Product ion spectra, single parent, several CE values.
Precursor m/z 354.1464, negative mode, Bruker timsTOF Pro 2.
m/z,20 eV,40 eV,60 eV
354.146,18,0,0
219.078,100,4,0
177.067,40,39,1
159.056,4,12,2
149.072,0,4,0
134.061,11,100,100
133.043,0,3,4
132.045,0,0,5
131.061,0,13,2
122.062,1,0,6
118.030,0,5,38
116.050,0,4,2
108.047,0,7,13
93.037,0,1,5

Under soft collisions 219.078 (C11H11N2O3-) leads; under hard collisions 134.061 (C8H8NO-) leads.
Adduct: [M-H]-
Fragments: 219.078 C11H11N2O3-; 177.067 C9H9N2O2-; 159.056 C9H7N2O-; 134.061 C8H8NO-; 131.061 C8H7N2-; 118.030 C7H4NO-; 108.047 C6H6NO-
Formula: C19H21N3O4
Smiles: c12ccccc1OC(C(=O)NCc1c(C)cc(C)[nH]c1=O)CN2C(C)=O
